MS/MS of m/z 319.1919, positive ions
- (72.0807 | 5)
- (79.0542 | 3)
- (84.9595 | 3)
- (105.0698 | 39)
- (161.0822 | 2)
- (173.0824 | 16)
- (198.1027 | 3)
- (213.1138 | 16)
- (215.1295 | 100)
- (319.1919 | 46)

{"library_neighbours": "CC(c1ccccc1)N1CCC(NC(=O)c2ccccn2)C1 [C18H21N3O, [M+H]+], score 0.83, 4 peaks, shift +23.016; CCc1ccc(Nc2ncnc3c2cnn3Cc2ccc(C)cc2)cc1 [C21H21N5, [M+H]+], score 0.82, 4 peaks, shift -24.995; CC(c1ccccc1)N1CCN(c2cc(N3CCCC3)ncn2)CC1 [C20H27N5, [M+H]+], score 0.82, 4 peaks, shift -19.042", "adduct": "[M+H]+", "formula": "C20H22N4", "fragments": "215.1295 C12H15N4+, 173.0824 C9H9N4+, 105.0698 C8H9+", "smiles": "CC(Nc1nc(N2CCCC2)nc2ccccc12)c1ccccc1", "name": "importazole", "instrument": "Orbitrap ID-X", "collision_energy": "merged NCE 20/45/60"}
